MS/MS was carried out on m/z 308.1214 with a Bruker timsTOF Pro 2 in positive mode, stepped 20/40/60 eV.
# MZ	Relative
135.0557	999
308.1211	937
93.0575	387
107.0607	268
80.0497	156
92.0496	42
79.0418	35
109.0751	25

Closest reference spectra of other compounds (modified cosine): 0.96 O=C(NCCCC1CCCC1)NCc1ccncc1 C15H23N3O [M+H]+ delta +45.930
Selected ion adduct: [M+H]+
Neutral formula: C15H15F2N3O2
What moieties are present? urea, benzene ring, pyridine, aryl fluoride
Top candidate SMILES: O=C(NCCOc1ccc(F)c(F)c1)NCc1ccncc1
